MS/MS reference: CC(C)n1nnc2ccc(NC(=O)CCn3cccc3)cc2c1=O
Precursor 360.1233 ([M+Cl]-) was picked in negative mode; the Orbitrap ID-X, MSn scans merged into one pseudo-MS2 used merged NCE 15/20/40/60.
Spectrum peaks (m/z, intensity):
tall: 324.147 [C17H18N5O2-] 159.020 66.035 [C4H4N-]
medium: 211.088 209.072 103.030
short: 253.086 229.098 161.072 142.030 132.033 131.025 [C7H3N2O-]
